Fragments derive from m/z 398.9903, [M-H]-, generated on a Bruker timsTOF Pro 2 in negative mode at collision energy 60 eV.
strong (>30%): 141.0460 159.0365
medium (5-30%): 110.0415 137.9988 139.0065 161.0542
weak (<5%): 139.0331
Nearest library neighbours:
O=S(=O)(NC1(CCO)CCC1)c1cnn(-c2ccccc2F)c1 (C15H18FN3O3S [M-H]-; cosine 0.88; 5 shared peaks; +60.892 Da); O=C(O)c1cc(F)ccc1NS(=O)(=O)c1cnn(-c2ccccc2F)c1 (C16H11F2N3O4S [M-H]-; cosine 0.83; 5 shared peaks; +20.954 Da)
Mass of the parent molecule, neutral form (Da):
399.9964
Chemical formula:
C15H11Cl2FN4O2S
Key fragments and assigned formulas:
159.0365 C9H4FN2-, 141.0460 C9H5N2-, 139.0065 C6H4ClN2-
Anyone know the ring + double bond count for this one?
11
Any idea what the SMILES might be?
Cc1nc(NS(=O)(=O)c2cnn(-c3ccccc3F)c2)c(Cl)cc1Cl
